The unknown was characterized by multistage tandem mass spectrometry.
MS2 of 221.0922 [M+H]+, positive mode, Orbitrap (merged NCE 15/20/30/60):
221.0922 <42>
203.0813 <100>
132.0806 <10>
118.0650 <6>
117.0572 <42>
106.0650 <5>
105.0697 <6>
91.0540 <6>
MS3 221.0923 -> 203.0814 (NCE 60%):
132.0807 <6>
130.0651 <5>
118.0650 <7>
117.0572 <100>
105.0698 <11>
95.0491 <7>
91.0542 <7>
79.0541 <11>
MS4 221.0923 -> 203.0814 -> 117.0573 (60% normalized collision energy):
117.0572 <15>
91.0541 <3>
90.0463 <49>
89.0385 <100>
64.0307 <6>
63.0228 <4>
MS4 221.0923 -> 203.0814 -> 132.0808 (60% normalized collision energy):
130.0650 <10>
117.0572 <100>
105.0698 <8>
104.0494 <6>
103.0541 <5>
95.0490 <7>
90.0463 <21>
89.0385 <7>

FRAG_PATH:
C11H13N2O3+ -(H2O)-> C11H11N2O2+ -(C3H4NO2)-> C8H7N+
C11H13N2O3+ -(H2O)-> C11H11N2O2+ -(C2HNO2)-> C9H10N+
Formula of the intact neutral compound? C11H12N2O3. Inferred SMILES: Cc1c(C(=O)O)cccc1N1CCNC1=O. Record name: 2-methyl-3-(2-oxoimidazolidin-1-yl)benzoic acid.
